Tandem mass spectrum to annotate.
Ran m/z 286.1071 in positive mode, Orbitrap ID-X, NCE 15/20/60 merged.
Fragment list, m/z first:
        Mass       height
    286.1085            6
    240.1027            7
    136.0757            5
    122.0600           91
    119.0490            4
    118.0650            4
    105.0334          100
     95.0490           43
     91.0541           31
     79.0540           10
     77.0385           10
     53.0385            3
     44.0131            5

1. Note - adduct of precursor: [M+H]+
2. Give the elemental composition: C16H15NO4
3. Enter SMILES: O=C(NC(c1ccccc1)C(O)C(=O)O)c1ccccc1
